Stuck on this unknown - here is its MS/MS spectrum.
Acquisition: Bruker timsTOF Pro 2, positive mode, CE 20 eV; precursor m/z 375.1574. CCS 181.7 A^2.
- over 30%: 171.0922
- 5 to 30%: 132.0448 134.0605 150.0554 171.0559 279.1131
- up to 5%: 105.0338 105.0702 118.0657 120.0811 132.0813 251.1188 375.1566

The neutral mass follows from [M+H]+ as 375.1574 - 1.0073 = 374.1501 Da.
Got 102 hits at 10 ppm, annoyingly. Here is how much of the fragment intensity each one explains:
C17H19FN6O3 -0.4 ppm, 100%
C18H23N4O3P -1.7 ppm, 100%
C19H23ClN4O2 -2.2 ppm, 95%
C11H20FN10O2P +2.4 ppm, 100%
C20H18N6O2 +2.7 ppm, 100%
Tie-break: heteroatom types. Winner C20H18N6O2 (+2.7 ppm, RDBE 15); runner-up C17H19FN6O3 needs more element kinds.
My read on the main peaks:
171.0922 C11H11N2+, loss of C9H8N4O2
134.0605 C8H8NO+, loss of C12H11N5O
132.0448 C8H6NO+, loss of C12H13N5O
Cleaved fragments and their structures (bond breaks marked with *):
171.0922 *Cc1ccccc1Cn1cccn1
134.0605 *C(=O)NCc1ccccc1*
132.0448 *C(=O)NCc1ccccc1*
With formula C20H18N6O2, the structure that explains the spectrum is O=C(Cn1nnc2ccccc2c1=O)NCc1ccccc1Cn1cccn1.
